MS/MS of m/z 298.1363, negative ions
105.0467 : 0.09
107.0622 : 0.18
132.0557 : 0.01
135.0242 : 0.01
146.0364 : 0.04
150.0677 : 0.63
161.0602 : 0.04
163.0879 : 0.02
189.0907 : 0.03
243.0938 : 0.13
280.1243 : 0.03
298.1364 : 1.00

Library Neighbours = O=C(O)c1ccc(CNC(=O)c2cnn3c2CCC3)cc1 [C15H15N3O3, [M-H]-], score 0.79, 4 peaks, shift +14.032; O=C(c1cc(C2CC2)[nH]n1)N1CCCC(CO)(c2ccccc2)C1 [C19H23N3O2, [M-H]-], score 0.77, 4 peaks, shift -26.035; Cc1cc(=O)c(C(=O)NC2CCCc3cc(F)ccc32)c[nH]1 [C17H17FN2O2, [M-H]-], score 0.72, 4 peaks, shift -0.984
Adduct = [M-H]-
Neutral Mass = 299.1434
Formula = C17H18FN3O
Rdbe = 10
Smiles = O=C(NC1(Cc2ccc(F)cc2)CC1)c1n[nH]c2c1CCC2
Instrument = Bruker timsTOF Pro 2
Collision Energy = 20/40/60 eV combined
Ccs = 176.8
